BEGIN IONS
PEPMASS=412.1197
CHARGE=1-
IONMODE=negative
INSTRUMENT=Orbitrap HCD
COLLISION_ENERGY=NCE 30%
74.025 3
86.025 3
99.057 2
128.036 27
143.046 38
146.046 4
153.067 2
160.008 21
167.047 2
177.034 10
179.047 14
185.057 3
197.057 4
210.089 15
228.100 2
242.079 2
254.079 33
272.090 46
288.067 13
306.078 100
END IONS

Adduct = [M-H]-
Formula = C17H23N3O7S
Smiles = NC(CCC(=O)NC(CSCc1ccc(O)cc1)C(=O)NCC(=O)O)C(=O)O
Name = S-(4-Hydroxybenzyl)glutathione
Reported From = Gastrodia elata
